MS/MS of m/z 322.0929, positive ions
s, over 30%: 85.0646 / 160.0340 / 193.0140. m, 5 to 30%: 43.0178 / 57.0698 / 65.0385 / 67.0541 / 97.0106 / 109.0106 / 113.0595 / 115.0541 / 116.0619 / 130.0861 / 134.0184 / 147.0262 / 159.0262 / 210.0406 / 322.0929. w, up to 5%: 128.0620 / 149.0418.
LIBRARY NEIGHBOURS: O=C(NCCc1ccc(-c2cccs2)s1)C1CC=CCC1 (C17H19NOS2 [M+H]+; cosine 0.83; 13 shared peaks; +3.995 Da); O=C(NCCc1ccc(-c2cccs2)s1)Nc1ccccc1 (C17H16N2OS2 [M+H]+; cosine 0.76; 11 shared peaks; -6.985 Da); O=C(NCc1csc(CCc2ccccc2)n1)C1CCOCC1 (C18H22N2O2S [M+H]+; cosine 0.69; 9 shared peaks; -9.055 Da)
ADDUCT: [M+H]+
FORMULA: C16H19NO2S2
FRAGMENTS: 210.0406 C10H12NS2+, 193.0140 C10H9S2+, 113.0595 C6H9O2+, 97.0106 C5H5S+, 85.0646 C5H9O+, 67.0541 C5H7+, 57.0698 C4H9+, 43.0178 C2H3O+
SMILES: C1(C(=O)NCCc2ccc(-c3ccsc3)s2)CCOCC1
INSTRUMENT: Orbitrap ID-X, MSn scans merged into one pseudo-MS2
COLLISION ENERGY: stepped or merged NCE 20/30/40/60
